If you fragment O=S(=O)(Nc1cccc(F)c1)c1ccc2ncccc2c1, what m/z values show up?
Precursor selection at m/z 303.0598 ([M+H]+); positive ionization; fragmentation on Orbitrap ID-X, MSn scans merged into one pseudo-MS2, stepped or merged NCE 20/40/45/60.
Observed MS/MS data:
129.057   100
303.060   54
102.046   39
161.047   18
76.031   14
111.048   13
128.049   12
78.046   11
50.015   7
103.042   5
84.037   4
146.060   4
